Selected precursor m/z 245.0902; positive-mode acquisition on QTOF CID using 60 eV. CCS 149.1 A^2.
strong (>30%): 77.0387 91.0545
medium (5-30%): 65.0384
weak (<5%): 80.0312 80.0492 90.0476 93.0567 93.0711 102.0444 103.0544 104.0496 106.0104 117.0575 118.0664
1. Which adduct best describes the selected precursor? [M+H-CH3OH]+
2. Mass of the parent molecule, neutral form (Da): 276.1086
3. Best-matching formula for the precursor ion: C11H12F3N2O+
4. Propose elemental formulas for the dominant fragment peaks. 91.0545 C7H7+, 77.0387 C6H5+
5. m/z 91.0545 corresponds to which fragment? C7H7+
6. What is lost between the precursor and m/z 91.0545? C4H5F3N2O
7. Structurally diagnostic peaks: 91.0545 = benzyl/tropylium; 77.0387 = phenyl
8. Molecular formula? C12H15F3N2O2
9. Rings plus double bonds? 5
10. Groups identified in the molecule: methoxy; urea; benzene ring; trifluoromethyl
11. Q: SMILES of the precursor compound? COCc1ccc(CNC(=O)NCC(F)(F)F)cc1
